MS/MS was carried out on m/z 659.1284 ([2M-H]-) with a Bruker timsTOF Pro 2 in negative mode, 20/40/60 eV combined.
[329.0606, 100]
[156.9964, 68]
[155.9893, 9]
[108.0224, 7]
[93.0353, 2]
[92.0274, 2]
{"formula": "C16H14N2O4S", "fragments": "156.9964 C6H5O3S-", "rdbe": "11", "smiles": "O=S(=O)(Cc1nnc(Cc2ccccc2)o1)c1ccc(O)cc1"}
